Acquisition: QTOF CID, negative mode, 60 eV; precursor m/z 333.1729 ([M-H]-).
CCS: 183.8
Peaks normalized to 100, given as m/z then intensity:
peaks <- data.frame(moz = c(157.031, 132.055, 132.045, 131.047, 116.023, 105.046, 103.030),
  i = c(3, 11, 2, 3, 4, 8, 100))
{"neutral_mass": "334.1794", "precursor_ion": "C20H21N4O-", "fragments": "132.055 C7H6N3-; 105.046 C6H5N2-; 103.030 C6H3N2-", "formula": "C20H22N4O", "rdbe": "12", "groups": "amide, aniline nitrogen, nitrile, benzene ring, pyridine", "smiles": "C(#N)c1ccc(N(C)CC(=O)NCC2(c3ccccc3)CCC2)nc1"}
